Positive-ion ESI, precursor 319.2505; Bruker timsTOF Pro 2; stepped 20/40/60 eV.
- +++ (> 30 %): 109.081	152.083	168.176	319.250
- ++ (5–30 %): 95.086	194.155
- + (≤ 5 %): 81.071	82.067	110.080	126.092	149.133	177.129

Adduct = [M+H]+
Formula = C18H30N4O
Smiles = N1(C(=O)NCCc2ccn(C)n2)CCCC2(CCCCC2)CC1
